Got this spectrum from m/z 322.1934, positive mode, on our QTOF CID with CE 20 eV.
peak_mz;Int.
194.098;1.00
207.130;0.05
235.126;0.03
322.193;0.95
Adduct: [M+H]+
Formula: C17H24FN3O2
Precursor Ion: C17H25FN3O2+
Smiles: NC1CCCN(C(=O)C(c2cccc(F)c2)N2CCOCC2)C1
